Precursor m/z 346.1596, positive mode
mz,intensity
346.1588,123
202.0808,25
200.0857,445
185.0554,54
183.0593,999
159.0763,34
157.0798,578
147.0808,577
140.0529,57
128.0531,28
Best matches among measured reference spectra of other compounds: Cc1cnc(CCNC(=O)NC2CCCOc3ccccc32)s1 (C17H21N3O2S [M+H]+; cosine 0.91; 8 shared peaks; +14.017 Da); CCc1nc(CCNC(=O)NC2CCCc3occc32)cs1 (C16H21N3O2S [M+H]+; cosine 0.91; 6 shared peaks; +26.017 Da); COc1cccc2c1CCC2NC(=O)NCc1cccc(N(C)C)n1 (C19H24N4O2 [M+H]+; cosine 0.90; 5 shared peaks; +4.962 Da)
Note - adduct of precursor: [M+H]+
State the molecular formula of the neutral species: C18H23N3O2S
Assign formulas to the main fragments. 200.0857 C8H14N3OS+, 183.0593 C8H11N2OS+, 157.0798 C7H13N2S+, 147.0808 C10H11O+, 140.0529 C7H10NS+
Tentative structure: COc1cccc2c1CCC2NC(=O)NCCc1nc(C)c(C)s1
Instrument: Bruker timsTOF Pro 2
CE: 20 eV
Collision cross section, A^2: 186.4
